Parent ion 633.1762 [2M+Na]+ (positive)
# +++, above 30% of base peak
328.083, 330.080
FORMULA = C15H16ClN3O2
RDBE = 9
INSTRUMENT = Bruker timsTOF Pro 2
COLLISION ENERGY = 40 eV
CCS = 241.0
